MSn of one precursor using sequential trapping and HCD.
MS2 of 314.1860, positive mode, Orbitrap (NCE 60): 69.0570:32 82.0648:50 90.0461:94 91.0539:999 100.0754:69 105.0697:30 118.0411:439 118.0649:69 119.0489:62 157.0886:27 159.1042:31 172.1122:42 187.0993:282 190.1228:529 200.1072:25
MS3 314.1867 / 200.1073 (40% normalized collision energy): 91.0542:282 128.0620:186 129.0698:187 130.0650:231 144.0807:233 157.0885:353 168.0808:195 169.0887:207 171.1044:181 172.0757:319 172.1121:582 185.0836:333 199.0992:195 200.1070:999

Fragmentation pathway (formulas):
C18H24N3O2+, minus C5H10N2O gives C13H14NO+
- Which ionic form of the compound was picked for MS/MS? [M+H]+
- Top-ranked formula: C18H23N3O2
- Connectivity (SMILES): Cc1cc(C)n(Cc2ccc(C(=O)N3CCC(CO)C3)cc2)n1
